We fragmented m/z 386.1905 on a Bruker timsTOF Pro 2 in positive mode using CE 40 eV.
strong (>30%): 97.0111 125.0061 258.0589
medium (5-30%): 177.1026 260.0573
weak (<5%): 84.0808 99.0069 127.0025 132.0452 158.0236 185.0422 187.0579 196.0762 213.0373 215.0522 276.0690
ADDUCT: [M+H]+
FORMULA: C21H27N3O2S
SMILES: N1(Cc2ccc(C(=O)NCc3cccc(C(=O)NCC)c3)s2)CCCCC1
